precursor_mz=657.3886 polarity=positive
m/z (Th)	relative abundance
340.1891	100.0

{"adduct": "[2M+Na]+", "neutral_mass": "317.1991", "formula": "C19H27NO3", "instrument": "Bruker timsTOF Pro 2", "collision_energy": "40 eV", "ccs": "253.3"}
